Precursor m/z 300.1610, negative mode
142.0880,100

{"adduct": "[M-H]-", "formula": "C18H23NO3", "groups": "carboxylic acid, amide, benzene ring, piperidine", "smiles": "CC1CCC(C(=O)O)CN1C(=O)Cc1ccc2c(c1)CCC2", "name": "1-[2-(2,3-dihydro-1H-inden-5-yl)acetyl]-6-methylpiperidine-3-carboxylic acid", "instrument": "Bruker timsTOF Pro 2", "collision_energy": "60 eV", "ccs": "186.5"}
